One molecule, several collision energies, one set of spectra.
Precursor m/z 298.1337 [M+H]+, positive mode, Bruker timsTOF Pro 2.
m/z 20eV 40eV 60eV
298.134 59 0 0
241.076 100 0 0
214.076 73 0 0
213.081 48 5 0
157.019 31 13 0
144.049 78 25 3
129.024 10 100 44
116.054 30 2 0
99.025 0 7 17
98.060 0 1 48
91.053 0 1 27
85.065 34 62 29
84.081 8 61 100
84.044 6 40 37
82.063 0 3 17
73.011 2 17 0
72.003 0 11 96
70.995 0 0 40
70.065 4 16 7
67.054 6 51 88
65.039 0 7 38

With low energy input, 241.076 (C9H13N4O2S+) is the prominent product ion; with high energy input, 84.081 (C5H10N+) is.
- Candidate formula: C12H19N5O2S
- Putative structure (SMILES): C=CCNC(=O)C(C)Sc1nnnn1C1CCOCC1
